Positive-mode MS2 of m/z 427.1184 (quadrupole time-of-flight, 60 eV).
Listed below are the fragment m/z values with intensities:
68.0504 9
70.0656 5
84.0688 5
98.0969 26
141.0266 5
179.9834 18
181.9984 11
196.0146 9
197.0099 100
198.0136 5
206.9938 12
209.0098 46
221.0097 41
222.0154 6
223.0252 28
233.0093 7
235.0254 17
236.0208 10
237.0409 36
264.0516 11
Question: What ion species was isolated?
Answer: [M+H]+
Question: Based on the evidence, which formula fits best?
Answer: C16H22ClF3N4O2S
Question: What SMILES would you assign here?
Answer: O=S(=O)(N1CCCCCC1)N1CCN(c2ncc(C(F)(F)F)cc2Cl)CC1
Question: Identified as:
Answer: 1-({4-[3-chloro-5-(trifluoromethyl)pyridin-2-yl]piperazin-1-yl}sulfonyl)azepane
